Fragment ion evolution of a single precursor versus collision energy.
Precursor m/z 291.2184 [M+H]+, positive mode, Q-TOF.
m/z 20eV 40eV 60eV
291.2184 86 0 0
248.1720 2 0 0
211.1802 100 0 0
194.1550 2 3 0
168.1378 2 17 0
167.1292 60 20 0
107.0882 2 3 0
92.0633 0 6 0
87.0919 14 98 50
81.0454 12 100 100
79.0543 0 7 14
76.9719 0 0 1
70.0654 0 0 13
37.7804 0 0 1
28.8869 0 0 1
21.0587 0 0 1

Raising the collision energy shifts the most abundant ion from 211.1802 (C12H23N2O+) to 81.0454 (C4H5N2+).
FRAGMENTS	211.1802 C12H23N2O+; 168.1378 C10H18NO+; 167.1292 C8H15N4+; 87.0919 C4H11N2+; 81.0454 C4H5N2+; 79.0543 C6H7+; 70.0654 C4H8N+
FORMULA	C16H26N4O
SMILES	n1c[nH]cc1CN1CCN(C(=O)CCC2CCCC2)CC1
